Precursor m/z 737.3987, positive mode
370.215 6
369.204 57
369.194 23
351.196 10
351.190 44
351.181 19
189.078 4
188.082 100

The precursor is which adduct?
[2M+H]+
Provide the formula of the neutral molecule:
C19H24N6O2
Label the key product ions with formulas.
369.204 C19H25N6O2+; 189.078 C9H9N4O+; 188.082 C10H10N3O+
Suggested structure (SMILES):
CN(C)c1nc2cc(C(=O)NC3CC(Cn4cccn4)CC3O)ccc2[nH]1
Instrument:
Bruker timsTOF Pro 2
Collision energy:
40 eV
CCS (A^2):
268.0
